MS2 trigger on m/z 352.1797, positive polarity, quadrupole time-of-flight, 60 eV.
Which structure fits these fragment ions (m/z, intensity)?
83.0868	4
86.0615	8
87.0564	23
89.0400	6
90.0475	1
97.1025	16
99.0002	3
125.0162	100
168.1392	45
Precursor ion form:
[M+H]+
MONOISOTOPIC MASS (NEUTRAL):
351.1714
Possible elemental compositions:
C18H26ClN3O2 (+3.0 ppm), C14H30N3O3PS (-6.1 ppm), C13H24ClF2N7 (-7.3 ppm); 40 CHNOPSFCl formulas within 10 ppm
What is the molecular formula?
C18H26ClN3O2
Exercise: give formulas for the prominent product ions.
168.1392 C10H18NO+, 125.0162 C7H6Cl+, 87.0564 C3H7N2O+
Compound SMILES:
O=C(CC1CCCCC1)NCCNC(=O)NCc1ccc(Cl)cc1
